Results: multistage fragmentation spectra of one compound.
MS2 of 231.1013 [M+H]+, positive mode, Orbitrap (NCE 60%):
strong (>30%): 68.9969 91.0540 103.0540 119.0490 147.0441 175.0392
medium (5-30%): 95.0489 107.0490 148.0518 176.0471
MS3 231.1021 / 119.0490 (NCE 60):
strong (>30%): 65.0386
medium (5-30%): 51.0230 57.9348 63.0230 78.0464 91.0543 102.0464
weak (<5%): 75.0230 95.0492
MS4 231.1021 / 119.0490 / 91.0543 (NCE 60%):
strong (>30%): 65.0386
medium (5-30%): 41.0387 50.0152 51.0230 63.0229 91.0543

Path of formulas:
C14H15O3+, minus C6H8O2 gives C8H7O+, minus CO gives C7H7+
1. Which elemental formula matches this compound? C14H14O3
2. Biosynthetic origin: Shikimates and Phenylpropanoids; Coumarins; Simple coumarins
3. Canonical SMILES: CC(C)=CCc1cc2ccc(=O)oc2cc1O
4. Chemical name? Demethylsuberosin
